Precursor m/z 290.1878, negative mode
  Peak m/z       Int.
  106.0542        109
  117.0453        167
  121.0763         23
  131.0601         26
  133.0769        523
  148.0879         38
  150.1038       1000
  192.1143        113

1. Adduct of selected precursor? [M-H]-
2. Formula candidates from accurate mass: C16H25N3O2 (+1.4 ppm), C11H26ClN7 (+4.3 ppm), C9H22FN9O (+6.7 ppm); 8 CHNOPSFCl formulas within 10 ppm
3. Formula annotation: C16H25N3O2
4. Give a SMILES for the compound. O=C(CC1(O)CCCCC1)N1CCCCC1c1ncc[nH]1
5. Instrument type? Bruker timsTOF Pro 2
6. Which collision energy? 40 eV
7. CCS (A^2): 169.7
